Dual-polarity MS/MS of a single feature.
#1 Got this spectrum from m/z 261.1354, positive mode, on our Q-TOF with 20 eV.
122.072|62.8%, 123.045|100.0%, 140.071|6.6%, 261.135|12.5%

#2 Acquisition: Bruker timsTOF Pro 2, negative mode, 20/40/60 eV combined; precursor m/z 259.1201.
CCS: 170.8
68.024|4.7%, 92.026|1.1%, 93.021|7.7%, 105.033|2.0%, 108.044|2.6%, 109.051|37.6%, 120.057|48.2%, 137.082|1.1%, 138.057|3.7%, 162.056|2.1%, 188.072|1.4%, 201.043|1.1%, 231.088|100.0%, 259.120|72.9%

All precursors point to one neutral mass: 260.1281 from 261.1354 as [M+H]+; 260.1274 from 259.1201 as [M-H]-.
From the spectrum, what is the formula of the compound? C13H16N4O2. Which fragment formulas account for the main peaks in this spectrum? from the [M+H]+ precursor, 140.071 C7H10NO2+; 123.045 C7H7O2+; 122.072 C6H8N3+. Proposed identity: 2-ethyl-N-[1-(4H-1,2,4-triazol-3-yl)cyclobutyl]furan-3-carboxamide. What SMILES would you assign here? CCc1occc1C(=O)NC1(c2nnc[nH]2)CCC1.
